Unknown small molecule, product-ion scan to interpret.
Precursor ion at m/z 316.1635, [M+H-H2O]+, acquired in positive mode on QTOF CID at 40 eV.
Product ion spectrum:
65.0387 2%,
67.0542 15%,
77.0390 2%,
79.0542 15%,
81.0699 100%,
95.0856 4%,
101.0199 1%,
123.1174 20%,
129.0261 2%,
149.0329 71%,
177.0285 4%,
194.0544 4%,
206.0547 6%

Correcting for [M+H-H2O]+, the parent compound comes out at 316.1635 + 17.0033 = 333.1668 Da.
Within 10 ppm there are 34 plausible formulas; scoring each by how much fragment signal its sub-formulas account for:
C15H22F3N3O2 +1.1 ppm, 100%
C10H20FN9O3 -1.6 ppm, 100%
C13H19N9O2 +1.9 ppm, 100%
Although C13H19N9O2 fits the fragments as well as C15H22F3N3O2 does, the formula is C15H22F3N3O2 (+1.1 ppm, RDBE 5).
Going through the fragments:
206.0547 C7H7F3N3O+, loss of C8H14
194.0544 C6H7F3N3O+, loss of C9H14
149.0329 C5H4F3N2+, loss of C10H17NO
123.1174 C9H15+, loss of C6H6F3N3O
81.0699 C6H9+, loss of C9H12F3N3O
79.0542 C6H7+, loss of C9H14F3N3O
67.0542 C5H7+, loss of C10H14F3N3O
Confirmed: CC(O)(CNC(=O)Cn1ccc(C(F)(F)F)n1)C1CCCCC1 (C15H22F3N3O2).
